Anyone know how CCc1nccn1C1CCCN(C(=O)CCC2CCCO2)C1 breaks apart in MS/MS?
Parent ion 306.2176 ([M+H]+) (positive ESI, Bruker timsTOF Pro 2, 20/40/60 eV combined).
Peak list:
strong (>30%): 84.0809 127.0759 306.2184
medium (5-30%): 81.0700 85.0285 210.1497
weak (<5%): 79.0545 81.0336 97.0761 109.0650
CCS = 173.5
